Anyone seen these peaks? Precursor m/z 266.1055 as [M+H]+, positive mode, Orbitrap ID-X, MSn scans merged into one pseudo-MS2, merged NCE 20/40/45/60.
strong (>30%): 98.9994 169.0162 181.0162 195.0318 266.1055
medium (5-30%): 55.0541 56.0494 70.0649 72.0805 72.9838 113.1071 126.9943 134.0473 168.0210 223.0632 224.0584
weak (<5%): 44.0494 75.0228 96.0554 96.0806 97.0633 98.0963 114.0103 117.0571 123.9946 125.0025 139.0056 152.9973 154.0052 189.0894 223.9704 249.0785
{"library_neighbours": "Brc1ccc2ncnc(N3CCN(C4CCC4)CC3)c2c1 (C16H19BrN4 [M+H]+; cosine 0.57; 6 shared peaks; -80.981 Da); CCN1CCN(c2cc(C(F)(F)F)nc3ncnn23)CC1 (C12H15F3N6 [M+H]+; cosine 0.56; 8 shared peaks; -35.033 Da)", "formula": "C13H16ClN3O", "smiles": "N1CCN(c2nc3cc(Cl)ccc3o2)CCC1C"}
